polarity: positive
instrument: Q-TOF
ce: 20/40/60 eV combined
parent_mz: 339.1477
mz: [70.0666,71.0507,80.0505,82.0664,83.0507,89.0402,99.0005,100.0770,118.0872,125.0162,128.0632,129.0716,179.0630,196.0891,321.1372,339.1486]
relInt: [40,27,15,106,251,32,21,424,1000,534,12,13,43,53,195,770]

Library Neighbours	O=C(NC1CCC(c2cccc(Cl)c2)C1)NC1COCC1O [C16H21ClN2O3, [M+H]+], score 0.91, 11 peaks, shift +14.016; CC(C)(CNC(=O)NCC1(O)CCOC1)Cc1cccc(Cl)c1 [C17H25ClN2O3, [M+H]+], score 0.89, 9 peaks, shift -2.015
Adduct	[M+H]+
Candidate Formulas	C16H15FN8 (+0.2 ppm), C17H23ClN2O3 (+2.1 ppm), C15H22N4O3S (-2.5 ppm), C10H20ClFN8O2 (+6.6 ppm), C14H27ClN2O3S (-7.9 ppm); 55 CHNOPSFCl formulas within 10 ppm
Formula	C17H23ClN2O3
Fragments	321.1372 C17H22ClN2O2+; 196.0891 C11H15ClN+; 179.0630 C11H12Cl+; 125.0162 C7H6Cl+; 118.0872 C5H12NO2+; 100.0770 C5H10NO+; 83.0507 C5H7O+; 82.0664 C5H8N+
Groups	alcohol, urea, benzene ring, aryl chloride
Smiles	O=C(NCC1(O)CCOC1)NCC1(c2ccccc2Cl)CCC1
Name	3-{[1-(2-chlorophenyl)cyclobutyl]methyl}-1-[(3-hydroxyoxolan-3-yl)methyl]urea
